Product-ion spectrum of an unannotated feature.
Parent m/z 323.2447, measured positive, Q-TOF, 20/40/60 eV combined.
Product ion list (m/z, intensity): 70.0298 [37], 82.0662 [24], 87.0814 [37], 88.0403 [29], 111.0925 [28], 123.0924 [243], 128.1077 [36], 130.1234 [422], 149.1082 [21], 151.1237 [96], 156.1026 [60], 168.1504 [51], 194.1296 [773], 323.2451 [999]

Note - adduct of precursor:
[M+H]+
Precursor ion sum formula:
C17H31N4O2+
Annotated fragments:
194.1296 C10H16N3O+, 130.1234 C7H16NO+, 123.0924 C7H11N2+
Best-fit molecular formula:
C17H30N4O2
Structural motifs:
urea, morpholine, pyrazole
What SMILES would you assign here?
CCC1(C)CN(C(=O)NCCCc2c(C)nn(C)c2C)CCO1
